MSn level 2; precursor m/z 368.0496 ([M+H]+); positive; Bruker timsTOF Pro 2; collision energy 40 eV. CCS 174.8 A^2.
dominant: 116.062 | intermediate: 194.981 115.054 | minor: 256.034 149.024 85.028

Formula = C16H18BrNO4
Precursor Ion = C16H19BrNO4+
Smiles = C1CC1(C(=O)N1CCOC(CC(=O)O)C1)c1ccc(Br)cc1
